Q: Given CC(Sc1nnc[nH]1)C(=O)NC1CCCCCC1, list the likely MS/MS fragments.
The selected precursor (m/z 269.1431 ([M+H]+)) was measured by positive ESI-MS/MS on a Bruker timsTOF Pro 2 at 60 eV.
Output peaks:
strong (>30%): 102.0122 [C2H4N3S+] 128.0284 [C4H6N3S+]
medium (5-30%): 69.0443 70.0400 [C2H4N3+] 74.0061 [C2H4NS+] 94.0398 101.0045 [C4H5OS+] 101.0172
weak (<5%): 69.0699 [C5H9+] 75.0020 84.9854 [C2HN2S+] 86.0056 [C3H4NS+]
